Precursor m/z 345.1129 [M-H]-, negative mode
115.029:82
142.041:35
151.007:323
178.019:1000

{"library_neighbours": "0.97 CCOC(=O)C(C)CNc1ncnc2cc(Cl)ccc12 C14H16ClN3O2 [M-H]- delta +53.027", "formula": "C17H19ClN4O2", "precursor_ion": "C17H18ClN4O2-", "smiles": "CC(NC(=O)C1CCCC1)C(=O)Nc1ccc2cc(Cl)cnc2n1", "instrument": "Bruker timsTOF Pro 2", "collision_energy": "60 eV", "ccs": "190.0"}
